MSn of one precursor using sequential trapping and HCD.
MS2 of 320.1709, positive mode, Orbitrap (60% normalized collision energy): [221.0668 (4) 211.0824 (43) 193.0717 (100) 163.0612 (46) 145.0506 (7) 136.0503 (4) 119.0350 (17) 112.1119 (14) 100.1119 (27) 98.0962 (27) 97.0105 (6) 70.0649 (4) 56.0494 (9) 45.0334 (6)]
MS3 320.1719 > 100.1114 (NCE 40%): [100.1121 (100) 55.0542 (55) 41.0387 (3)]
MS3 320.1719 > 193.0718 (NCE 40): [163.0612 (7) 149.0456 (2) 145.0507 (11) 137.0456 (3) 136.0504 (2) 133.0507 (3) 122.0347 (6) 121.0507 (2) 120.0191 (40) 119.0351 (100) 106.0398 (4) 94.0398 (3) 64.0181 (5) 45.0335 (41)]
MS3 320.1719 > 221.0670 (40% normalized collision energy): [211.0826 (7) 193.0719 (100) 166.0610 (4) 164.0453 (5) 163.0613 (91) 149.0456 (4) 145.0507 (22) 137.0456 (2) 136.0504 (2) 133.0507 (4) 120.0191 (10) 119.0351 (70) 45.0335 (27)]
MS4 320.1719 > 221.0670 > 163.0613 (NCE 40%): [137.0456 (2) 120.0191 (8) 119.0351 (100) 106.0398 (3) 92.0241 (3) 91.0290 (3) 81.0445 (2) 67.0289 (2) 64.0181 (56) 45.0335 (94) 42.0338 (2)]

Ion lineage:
C15H22N5O3+ -(C9H8N4O3)-> C6H14N+
C15H22N5O3+ -(C7H13NO)-> C8H9N4O2+
C15H22N5O3+ -(C6H13N)-> C9H9N4O3+ -(C2H2O2)-> C7H7N4O+
How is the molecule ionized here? [M+H]+. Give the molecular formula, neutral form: C15H21N5O3. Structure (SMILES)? CC1CCN(C(=O)Cn2cnc3c(cnn3CCO)c2=O)CC1.
